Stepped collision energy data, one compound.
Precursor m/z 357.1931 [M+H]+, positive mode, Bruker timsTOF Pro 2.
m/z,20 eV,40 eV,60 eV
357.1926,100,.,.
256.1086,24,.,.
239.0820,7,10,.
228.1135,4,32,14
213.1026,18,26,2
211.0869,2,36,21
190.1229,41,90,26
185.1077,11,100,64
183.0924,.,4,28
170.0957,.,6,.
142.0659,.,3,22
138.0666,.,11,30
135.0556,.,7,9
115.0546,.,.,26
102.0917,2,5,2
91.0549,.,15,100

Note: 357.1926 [C19H25N4O3+] is the top peak at low CE, replaced by 91.0549 [C7H7+] once the energy is high.
1. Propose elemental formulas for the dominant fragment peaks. 256.1086 C14H14N3O2+, 239.0820 C14H11N2O2+, 228.1135 C13H14N3O+, 213.1026 C13H13N2O+, 211.0869 C13H11N2O+, 190.1229 C12H16NO+, 185.1077 C12H13N2+, 183.0924 C12H11N2+
2. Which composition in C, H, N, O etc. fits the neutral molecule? C19H24N4O3
3. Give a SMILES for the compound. Cn1cc(NC(=O)C(c2ccccc2)N2CCC(O)CC2)cc1C(N)=O
